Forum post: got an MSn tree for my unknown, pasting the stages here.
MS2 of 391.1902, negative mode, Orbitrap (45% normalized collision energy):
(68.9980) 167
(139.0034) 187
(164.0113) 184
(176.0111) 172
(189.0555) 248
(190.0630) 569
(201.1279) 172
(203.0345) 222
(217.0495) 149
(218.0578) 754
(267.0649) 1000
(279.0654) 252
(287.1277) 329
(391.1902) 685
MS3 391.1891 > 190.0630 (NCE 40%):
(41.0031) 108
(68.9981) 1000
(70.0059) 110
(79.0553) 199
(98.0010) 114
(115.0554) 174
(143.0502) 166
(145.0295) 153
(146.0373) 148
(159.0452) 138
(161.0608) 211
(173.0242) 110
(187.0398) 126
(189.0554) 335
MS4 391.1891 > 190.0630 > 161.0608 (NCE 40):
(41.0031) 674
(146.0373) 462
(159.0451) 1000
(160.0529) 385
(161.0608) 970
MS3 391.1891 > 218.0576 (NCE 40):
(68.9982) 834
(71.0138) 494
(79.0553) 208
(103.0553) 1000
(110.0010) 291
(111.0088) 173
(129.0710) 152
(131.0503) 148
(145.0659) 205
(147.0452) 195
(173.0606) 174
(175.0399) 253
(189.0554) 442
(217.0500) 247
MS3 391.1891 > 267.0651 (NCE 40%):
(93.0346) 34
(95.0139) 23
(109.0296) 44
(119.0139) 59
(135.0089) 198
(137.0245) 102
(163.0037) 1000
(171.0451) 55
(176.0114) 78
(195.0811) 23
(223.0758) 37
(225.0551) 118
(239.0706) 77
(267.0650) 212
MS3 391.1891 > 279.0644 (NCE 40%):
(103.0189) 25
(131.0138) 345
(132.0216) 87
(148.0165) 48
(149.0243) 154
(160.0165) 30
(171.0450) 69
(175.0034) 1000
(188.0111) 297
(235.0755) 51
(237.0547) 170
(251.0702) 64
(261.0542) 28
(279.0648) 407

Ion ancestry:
C25H27O4- -(C14H17O)-> C11H10O3- -(CHO)-> C10H9O2-
C25H27O4- -(C13H17)-> C12H10O4-
C25H27O4- -(C9H16)-> C16H11O4-
Which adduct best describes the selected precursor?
[M-H]-
Q: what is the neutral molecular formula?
C25H28O4
What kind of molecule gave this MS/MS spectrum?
Flavonoids / Flavans
Compound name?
8-[(2E)-3,7-dimethylocta-2,6-dienyl]-5,7-dihydroxy-2-phenyl-2,3-dihydrochromen-4-one
Structure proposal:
CC(C)=CCCC(C)=CCc1c(O)cc(O)c2c1OC(c1ccccc1)CC2=O
